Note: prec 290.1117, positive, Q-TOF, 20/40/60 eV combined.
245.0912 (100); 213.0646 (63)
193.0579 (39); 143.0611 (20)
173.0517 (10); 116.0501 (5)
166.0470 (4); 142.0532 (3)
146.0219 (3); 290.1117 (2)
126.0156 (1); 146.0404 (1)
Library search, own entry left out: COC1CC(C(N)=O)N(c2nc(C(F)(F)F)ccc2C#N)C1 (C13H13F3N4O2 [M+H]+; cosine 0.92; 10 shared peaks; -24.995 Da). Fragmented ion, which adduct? [M+H]+. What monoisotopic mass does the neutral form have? 289.1038. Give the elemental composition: C12H14F3N3O2. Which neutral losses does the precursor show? CH3NO (formamide (or NH3 + CO)) to 245.0912. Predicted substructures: amide; methoxy; pyridine; pyrrolidine; trifluoromethyl. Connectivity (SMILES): COC1CC(C(N)=O)N(c2cccc(C(F)(F)F)n2)C1. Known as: (2S,4S)-4-methoxy-1-[6-(trifluoromethyl)pyridin-2-yl]pyrrolidine-2-carboxamide.
